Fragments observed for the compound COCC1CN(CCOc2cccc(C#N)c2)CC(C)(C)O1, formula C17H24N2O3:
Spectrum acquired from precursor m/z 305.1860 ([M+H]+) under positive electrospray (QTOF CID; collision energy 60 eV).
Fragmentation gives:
strong (>30%): 84.0809 [C5H10N+] 91.0545 [C7H7+] 102.0341 [C7H4N+] 116.0497 [C8H6N+]
medium (5-30%): 77.0392 [C6H5+] 82.0652 [C5H8N+] 96.0813 [C6H10N+] 108.0813 [C7H10N+] 112.1124 [C7H14N+] 117.0567 118.0655 [C8H8N+] 146.0597 [C9H8NO+]
